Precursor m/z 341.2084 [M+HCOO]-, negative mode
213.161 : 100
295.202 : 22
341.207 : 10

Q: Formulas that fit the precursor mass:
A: C16H28N2O3 (+0.7 ppm), C14H30F2N2S (+1.4 ppm), C9H28N8OS (-1.6 ppm), C16H28F4 (-8.5 ppm), C12H24N8O (+9.8 ppm); 12 CHNOPSFCl formulas within 10 ppm
Q: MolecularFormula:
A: C16H28N2O3
Q: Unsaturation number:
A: 4
Q: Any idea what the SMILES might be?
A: C#CCC(CO)NC(=O)NC1CCOC(C(CC)CC)C1
Q: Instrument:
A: Bruker timsTOF Pro 2
Q: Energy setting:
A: 20 eV
Q: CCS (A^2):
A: 186.9
